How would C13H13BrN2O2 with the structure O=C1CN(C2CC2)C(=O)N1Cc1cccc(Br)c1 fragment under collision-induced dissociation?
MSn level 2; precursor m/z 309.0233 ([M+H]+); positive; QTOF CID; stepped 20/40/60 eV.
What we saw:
peak_list <- data.frame(mz = c(70.0656, 89.0385, 90.0463, 125.0713, 153.0665, 168.9654, 309.0232),
  h = c(7, 25, 42, 3, 4, 100, 14),
  assignment = c("C4H8N+", "C7H5+", "C7H6+", "C6H9N2O+", "C7H9N2O2+", "C7H6Br+", "C13H14BrN2O2+"))
CCS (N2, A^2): 159.6
